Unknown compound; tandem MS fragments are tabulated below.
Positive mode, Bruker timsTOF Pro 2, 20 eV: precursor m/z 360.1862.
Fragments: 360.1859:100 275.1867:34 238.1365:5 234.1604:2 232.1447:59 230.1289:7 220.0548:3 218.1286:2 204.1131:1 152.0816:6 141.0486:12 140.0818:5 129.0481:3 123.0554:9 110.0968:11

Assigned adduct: [M+H]+. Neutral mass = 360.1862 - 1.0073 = 359.1789 Da.
10 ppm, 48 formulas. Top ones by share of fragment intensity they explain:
C15H26FN5O2S -0.6 ppm, 96%
C16H30N3O2PS -2.0 ppm, 96%
C18H25N5OS +2.6 ppm, 100%
C19H26N3O2P +7.4 ppm, 89%
Best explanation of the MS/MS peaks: C18H25N5OS (+2.6 ppm, RDBE 9).
Top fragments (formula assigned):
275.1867 C15H23N4O+, loss of C3H3NS
238.1365 C12H20N3S+, loss of C6H6N2O
232.1447 C13H18N3O+, loss of C5H8N2S
230.1289 C13H16N3O+, loss of C5H10N2S
152.0816 C7H10N3O+, loss of C11H16N2S
141.0486 C6H9N2S+, loss of C12H17N3O
140.0818 C6H10N3O+, loss of C12H16N2S
123.0554 C6H7N2O+, loss of C12H19N3S
110.0968 C7H12N+, loss of C11H14N4OS
Explained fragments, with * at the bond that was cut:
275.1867 *CN(C)C1CC12CCN(C(=O)c1cc(CC)n[nH]1)CC2
238.1365 *N1CCC2(CC1)CC2N(C)Cc1nccs1
232.1447 *C1CC12CCN(C(=O)c1cc(CC)n[nH]1)CC2
230.1289 *C1CC12CCN(C(=O)c1cc(CC)n[nH]1)CC2
Everything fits CCc1cc(C(=O)N2CCC3(CC2)CC3N(C)Cc2nccs2)[nH]n1, a C18H25N5OS molecule.
